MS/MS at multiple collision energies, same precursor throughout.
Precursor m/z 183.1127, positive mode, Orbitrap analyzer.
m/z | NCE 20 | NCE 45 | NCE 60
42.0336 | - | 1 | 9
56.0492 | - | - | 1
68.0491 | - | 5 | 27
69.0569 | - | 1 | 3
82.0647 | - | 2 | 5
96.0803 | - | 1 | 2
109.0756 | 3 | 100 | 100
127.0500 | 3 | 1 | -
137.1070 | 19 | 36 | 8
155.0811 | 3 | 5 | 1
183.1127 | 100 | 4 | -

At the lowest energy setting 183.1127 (C9H15N2O2+) is the base peak; at the highest, 109.0756 (C6H9N2+) is.
Ion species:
[M+H]+
Which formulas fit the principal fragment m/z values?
137.1070 C8H13N2+, 109.0756 C6H9N2+
Composition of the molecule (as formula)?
C9H14N2O2
Q: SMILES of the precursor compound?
CCn1nc(C)c(CC(=O)O)c1C
